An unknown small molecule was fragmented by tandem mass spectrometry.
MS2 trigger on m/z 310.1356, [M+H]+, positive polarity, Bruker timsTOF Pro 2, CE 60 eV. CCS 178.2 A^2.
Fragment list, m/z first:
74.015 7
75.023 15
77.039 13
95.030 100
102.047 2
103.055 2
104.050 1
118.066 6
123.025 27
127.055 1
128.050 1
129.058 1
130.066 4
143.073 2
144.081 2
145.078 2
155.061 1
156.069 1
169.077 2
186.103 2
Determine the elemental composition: C18H16FN3O. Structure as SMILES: Cc1nn(-c2ccccc2)c(C)c1NC(=O)c1cccc(F)c1.
